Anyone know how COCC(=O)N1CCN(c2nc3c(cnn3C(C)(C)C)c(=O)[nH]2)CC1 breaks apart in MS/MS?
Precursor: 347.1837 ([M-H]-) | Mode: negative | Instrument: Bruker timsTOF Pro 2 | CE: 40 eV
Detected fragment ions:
# below 5%
175.050, 200.058
# 5-30%
174.043, 176.058, 202.074, 206.105, 275.162, 347.182
# above 30% of base peak
88.041, 232.120, 258.136
CCS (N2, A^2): 191.1
